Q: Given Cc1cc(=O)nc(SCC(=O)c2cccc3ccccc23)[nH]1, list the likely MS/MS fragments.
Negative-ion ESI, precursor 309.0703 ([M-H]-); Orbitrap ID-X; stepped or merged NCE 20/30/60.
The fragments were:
(154.0202) 100
(249.1022) 46
(309.0689) 18
(70.9831) 10
(125.0352) 10
(41.9981) 7
(166.0659) 6
(173.0430) 4
(93.0091) 3
(81.0454) 3
(57.9753) 3
